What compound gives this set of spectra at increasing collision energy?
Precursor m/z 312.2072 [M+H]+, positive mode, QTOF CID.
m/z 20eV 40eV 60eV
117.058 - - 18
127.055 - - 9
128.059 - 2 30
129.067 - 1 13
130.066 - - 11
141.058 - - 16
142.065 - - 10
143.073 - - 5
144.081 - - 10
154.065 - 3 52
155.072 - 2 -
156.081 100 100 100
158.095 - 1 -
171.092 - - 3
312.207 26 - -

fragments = 156.081 C11H10N+, 154.065 C11H8N+, 141.058 C10H7N+, 130.066 C9H8N+
formula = C19H25N3O
smiles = CCCN1CC(CNCc2cc(C)c3ncccc3c2)CC1=O
name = 4-({[(8-methylquinolin-6-yl)methyl]amino}methyl)-1-propylpyrrolidin-2-one
